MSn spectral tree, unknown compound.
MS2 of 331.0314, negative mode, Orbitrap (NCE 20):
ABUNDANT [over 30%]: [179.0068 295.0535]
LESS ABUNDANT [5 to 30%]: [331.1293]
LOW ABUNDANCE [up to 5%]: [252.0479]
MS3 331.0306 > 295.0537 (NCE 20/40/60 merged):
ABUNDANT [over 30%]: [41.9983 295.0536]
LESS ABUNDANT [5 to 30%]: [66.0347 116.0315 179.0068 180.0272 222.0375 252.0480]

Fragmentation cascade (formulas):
C10H11ClF3N2O5- -(ClH)-> C10H10F3N2O5-
Question: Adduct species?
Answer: [M+Cl]-
Question: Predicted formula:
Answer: C10H11F3N2O5
Question: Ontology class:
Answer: Pyrimidine 2-deoxyribonucleosides
Question: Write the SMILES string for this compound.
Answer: O=c1[nH]c(=O)n(C2CC(O)C(CO)O2)cc1C(F)(F)F
Question: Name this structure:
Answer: Trifluridine
